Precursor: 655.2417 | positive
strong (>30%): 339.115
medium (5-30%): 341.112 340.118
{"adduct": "[2M+Na]+", "formula": "C14H21FN2O3S", "precursor_ion": "C28H42F2N4NaO6S2+", "instrument": "Bruker timsTOF Pro 2", "collision_energy": "20 eV", "ccs": "243.8"}
